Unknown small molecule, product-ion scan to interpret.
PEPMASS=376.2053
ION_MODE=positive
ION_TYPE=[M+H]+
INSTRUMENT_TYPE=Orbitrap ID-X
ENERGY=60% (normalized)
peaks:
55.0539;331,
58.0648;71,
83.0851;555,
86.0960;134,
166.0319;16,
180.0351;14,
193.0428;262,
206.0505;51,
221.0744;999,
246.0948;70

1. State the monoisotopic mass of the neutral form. 375.1980
2. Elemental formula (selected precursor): C20H30N3O2S+
3. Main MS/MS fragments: 221.0744 C11H13N2OS+; 206.0505 C10H10N2OS+; 193.0428 C9H9N2OS+; 86.0960 C5H12N+; 83.0851 C6H11+; 58.0648 C3H8N+; 55.0539 C4H7+
4. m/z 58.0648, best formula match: C3H8N+
5. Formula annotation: C20H29N3O2S
6. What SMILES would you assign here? C(=O)(C1CCCCC1)N(CCCN(C)C)c1nc2cc(OC)ccc2s1
